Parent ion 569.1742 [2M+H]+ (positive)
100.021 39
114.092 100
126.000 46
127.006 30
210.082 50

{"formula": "C12H16N2O4S", "fragments": "126.000 C5H4NOS+; 114.092 C6H12NO+; 100.021 C4H6NS+", "groups": "carboxylic acid, amide, methoxy, pyrrolidine, thiazole", "smiles": "COCC1(C(=O)O)CCCN1C(=O)c1scnc1C", "instrument": "Bruker timsTOF Pro 2", "collision_energy": "60 eV", "ccs": "222.0"}
